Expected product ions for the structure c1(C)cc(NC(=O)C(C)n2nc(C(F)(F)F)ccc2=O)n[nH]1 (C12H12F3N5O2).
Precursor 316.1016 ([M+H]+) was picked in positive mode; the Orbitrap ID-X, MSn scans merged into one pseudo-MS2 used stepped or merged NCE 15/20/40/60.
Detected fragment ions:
MINOR [up to 5%]: [54.034; 57.045; 68.995; 75.004; 123.035]
MODERATE [5 to 30%]: [56.049; 69.013; 81.045; 97.008; 117.015; 145.021; 316.102]
MAJOR [over 30%]: [98.071; 165.027; 191.043; 219.038]
